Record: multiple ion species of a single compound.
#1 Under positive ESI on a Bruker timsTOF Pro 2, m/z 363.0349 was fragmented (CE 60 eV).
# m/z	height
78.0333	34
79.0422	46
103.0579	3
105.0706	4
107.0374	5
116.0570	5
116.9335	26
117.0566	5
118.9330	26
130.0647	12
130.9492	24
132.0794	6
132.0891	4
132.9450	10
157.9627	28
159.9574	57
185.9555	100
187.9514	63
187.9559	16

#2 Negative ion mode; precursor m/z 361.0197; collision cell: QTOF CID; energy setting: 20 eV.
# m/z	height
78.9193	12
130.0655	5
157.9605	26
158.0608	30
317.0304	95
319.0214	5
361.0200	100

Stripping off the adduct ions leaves 362.0276 from 363.0349 as [M+H]+, 362.0270 from 361.0197 as [M-H]-.
{"formula": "C16H15BrN2O3", "fragments": "from the [M+H]+ precursor, 185.9555 C6H5BrNO+, 132.0794 C9H10N+, 130.0647 C9H8N+, 79.0422 C5H5N+, 78.0333 C5H4N+", "smiles": "Cn1cc(Br)cc1C(=O)N1Cc2ccccc2CC1C(=O)O"}
